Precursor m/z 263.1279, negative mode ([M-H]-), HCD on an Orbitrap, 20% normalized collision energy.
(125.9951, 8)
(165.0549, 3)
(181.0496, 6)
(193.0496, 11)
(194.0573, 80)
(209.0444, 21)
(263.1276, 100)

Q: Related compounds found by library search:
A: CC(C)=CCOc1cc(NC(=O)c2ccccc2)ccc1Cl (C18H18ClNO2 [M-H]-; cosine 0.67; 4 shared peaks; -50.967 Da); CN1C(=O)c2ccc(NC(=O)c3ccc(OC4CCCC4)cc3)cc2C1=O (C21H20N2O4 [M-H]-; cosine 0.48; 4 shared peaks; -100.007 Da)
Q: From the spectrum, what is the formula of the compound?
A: C15H20O4
Q: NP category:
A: Terpenoids; Meroterpenoids; Polyprenylated cyclic polyketides (Hop meroterpenoids)
Q: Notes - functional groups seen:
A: ketone, prenyl
Q: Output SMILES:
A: CC(C)=CCC1(CC=C(C)C)C(=O)C(O)=C(O)C1=O
Q: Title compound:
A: hulupinic acid
Q: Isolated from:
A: Humulus lupulus
